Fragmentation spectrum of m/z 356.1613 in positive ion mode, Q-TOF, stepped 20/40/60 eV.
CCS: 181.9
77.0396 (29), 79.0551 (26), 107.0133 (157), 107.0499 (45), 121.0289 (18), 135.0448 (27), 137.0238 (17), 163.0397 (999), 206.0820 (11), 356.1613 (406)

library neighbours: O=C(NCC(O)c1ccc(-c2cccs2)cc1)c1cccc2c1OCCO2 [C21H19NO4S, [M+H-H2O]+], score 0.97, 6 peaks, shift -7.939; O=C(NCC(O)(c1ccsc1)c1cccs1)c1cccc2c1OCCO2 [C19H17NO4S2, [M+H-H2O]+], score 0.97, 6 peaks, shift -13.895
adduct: [M+H]+
candidate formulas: C11H23ClFN7O3 (+1.5 ppm), C19H21N3O4 (+2.3 ppm), C16H25N3O4S (-7.2 ppm), C16H31ClFNS2 (-8.5 ppm), C15H23FN5O2P (-9.3 ppm); 58 CHNOPSFCl formulas within 10 ppm
formula: C19H21N3O4
fragments: 163.0397 C9H7O3+, 107.0499 C7H7O+, 107.0133 C6H3O2+
smiles: COc1ccnc(N2CCN(C(=O)c3cccc4c3OCCO4)CC2)c1
